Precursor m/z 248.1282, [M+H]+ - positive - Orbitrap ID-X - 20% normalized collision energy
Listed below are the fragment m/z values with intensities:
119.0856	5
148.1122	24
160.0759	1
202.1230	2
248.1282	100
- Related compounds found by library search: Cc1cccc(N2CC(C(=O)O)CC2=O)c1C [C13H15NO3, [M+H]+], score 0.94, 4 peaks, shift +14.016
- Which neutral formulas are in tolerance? C14H17NO3 (+0.3 ppm), C7H17N7OS (-2.5 ppm), C9H18ClN5O (+3.8 ppm); 6 CHNOPSFCl formulas within 5 ppm
- Molecular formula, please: C14H17NO3
- What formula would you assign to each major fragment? 148.1122 C10H14N+, 119.0856 C9H11+
- Rings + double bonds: 7
- Identify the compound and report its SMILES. C1C(C(=O)O)CC(=O)N1c1c(C)cc(C)cc1C
